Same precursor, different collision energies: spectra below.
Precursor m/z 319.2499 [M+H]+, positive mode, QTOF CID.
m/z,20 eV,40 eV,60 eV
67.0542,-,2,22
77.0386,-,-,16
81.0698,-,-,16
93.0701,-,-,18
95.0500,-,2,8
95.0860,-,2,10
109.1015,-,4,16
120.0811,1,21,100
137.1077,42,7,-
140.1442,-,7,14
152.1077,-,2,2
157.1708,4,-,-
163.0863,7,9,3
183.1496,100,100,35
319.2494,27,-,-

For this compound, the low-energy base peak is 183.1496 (C10H19N2O+) and the high-energy base peak is 120.0811 (C8H10N+).
What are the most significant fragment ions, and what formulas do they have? 183.1496 C10H19N2O+; 140.1442 C9H18N+; 137.1077 C8H13N2+; 120.0811 C8H10N+; 109.1015 C8H13+; 93.0701 C7H9+; 81.0698 C6H9+; 77.0386 C6H5+
Deduce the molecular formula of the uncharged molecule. C18H30N4O
Structure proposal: N1(C)CCCC(C)(C)C1CNC(=O)NCc1ccc(C)c(C)n1
